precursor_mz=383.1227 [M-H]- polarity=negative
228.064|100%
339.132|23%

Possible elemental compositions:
C18H19F3N2O4 (+0.7 ppm), C12H23F2N6O2PS (-2.4 ppm), C13H22F2N4O5S (+5.4 ppm), C17H25N2O4PS (+7.1 ppm), C27H16N2O (+9.7 ppm); 134 CHNOPSFCl formulas within 10 ppm
Neutral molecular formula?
C18H19F3N2O4
Peak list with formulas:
339.132 C17H18F3N2O2-, 228.064 C11H9F3NO-
Connectivity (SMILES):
O=C(O)C1CCCN(C(=O)c2cc(N3CCCC3=O)cc(C(F)(F)F)c2)C1
MS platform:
Bruker timsTOF Pro 2
Collision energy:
40 eV
CCS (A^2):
195.3
